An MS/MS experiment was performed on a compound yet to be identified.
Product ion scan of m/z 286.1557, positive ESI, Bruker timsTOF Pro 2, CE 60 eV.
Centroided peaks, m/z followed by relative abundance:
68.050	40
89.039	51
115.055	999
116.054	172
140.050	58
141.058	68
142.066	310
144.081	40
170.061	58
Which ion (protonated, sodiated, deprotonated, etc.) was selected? [M+H]+. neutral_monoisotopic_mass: 285.1477. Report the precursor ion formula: C16H20N3O2+. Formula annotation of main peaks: 170.061 C11H8NO+; 142.066 C10H8N+; 141.058 C10H7N+; 140.050 C10H6N+; 68.050 C4H6N+. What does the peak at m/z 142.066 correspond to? C10H8N+. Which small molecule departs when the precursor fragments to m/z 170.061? C5H12N2O. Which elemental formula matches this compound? C16H19N3O2. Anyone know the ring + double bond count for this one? 9. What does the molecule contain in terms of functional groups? amide, methoxy, secondary amine, benzene ring, pyridine, pyrrolidine. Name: N-(4-methoxypyrrolidin-3-yl)-2-methylquinoline-6-carboxamide. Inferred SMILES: COC1CNCC1NC(=O)c1ccc2nc(C)ccc2c1.
